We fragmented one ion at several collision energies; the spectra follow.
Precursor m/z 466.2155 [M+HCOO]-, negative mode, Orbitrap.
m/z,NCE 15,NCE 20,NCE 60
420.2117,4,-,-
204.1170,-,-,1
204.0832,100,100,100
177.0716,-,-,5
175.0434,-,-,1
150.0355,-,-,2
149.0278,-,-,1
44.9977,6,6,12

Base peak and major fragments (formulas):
204.0832 C12H11FNO-
Formula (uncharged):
C22H29F2N3O3
Structural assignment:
C(CN1CC(NC(=O)C2(c3ccc(F)cc3F)CCCC2)CC1=O)N1CCOCC1
